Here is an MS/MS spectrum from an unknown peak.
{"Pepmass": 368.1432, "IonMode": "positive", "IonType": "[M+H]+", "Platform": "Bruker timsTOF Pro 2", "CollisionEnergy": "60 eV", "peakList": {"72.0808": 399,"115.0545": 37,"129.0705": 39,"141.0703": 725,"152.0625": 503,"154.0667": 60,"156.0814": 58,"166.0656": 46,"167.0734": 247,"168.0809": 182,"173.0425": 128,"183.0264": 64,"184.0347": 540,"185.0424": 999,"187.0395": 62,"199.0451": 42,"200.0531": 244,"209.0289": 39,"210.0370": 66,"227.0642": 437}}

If [M+H]+ is correct, the neutral compound is 368.1432 - 1.0073 = 367.1359 Da.
formula_candidates=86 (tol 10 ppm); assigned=C20H21N3O2S; error=+1.3 ppm; rdbe=12
Fragment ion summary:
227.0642 C13H11N2S+, loss of C7H11NO2
210.0370 C13H8NS+, loss of C7H14N2O2
209.0289 C13H7NS+, loss of C7H15N2O2
129.0705 C10H9+, loss of C10H13N3O2S
72.0808 C4H10N+, loss of C16H12N2O2S; valine immonium
Interpreted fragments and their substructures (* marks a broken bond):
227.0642 *Nc1nc(-c2ccc3ccccc3c2)cs1
210.0370 *c1nc(-c2ccc3ccccc3c2)cs1
209.0289 *c1nc(-c2ccc3ccccc3c2)cs1
129.0705 *c1ccc2ccccc2c1
With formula C20H21N3O2S, the structure that explains the spectrum is CC(=O)NC(C(=O)Nc1nc(-c2ccc3ccccc3c2)cs1)C(C)C.
